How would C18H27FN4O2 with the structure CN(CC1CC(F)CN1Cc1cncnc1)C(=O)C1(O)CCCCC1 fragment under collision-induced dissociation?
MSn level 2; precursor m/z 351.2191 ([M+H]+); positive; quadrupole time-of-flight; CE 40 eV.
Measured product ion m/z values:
- 194.109 999
- 93.045 311
- 81.070 146
- 131.098 122
- 99.081 111
- 109.065 94
- 95.061 83
- 174.103 58
- 80.049 42
- 225.152 32
- 79.054 30
- 122.072 29
- 96.081 26
- 111.092 21
- 66.034 21
